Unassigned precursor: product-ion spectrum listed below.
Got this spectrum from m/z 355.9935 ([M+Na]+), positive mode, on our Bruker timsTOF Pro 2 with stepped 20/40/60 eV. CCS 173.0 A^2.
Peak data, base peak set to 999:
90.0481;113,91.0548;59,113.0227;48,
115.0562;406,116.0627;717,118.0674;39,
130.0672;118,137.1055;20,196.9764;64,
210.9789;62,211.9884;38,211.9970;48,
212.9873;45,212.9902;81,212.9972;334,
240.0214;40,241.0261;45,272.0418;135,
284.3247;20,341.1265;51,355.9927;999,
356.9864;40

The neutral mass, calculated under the [M+Na]+ assumption, is 355.9935 - 22.9892 = 333.0043 Da.
Allowing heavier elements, C12H16BrNO3S fits at +2.6 ppm (RDBE 5).
Annotated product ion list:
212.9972 C10H6NaO2S+, loss of C2H10BrNO
116.0627 C9H8+, loss of C3H8BrNNaO3S
Matched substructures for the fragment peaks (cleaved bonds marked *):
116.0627 *c1ccc(C2(*)CC2)cc1
Solution: N-[1-(4-bromophenyl)cyclopropyl]-2-methoxyethane-1-sulfonamide (C12H16BrNO3S), SMILES COCCS(=O)(=O)NC1(c2ccc(Br)cc2)CC1.
